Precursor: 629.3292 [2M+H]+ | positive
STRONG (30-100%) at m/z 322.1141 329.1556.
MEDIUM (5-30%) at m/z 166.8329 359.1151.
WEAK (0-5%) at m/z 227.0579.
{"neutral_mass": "314.1606", "formula": "C16H21F3N2O", "instrument": "Bruker timsTOF Pro 2", "collision_energy": "40 eV", "ccs": "246.1"}
